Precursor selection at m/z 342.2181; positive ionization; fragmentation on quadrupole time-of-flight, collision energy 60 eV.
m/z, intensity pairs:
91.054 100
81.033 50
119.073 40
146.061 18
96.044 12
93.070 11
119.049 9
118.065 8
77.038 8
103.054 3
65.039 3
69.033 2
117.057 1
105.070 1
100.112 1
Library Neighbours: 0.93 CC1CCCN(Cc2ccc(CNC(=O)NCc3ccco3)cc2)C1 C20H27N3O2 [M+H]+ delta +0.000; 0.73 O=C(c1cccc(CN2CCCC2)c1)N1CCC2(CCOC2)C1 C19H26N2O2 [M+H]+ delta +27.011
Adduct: [M+H]+
Neutral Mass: 341.2103
Candidate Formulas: C20H27N3O2 (+1.5 ppm), C15H27F4N3O (+5.3 ppm), C12H32ClN7S (-5.9 ppm); 29 CHNOPSFCl formulas within 10 ppm
Formula: C20H27N3O2
Diagnostic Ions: 91.054 = benzyl/tropylium; 77.038 = phenyl
Groups: tertiary amine, urea, benzene ring, piperidine, furan
Smiles: CC1CCN(Cc2ccc(CNC(=O)NCc3ccco3)cc2)CC1
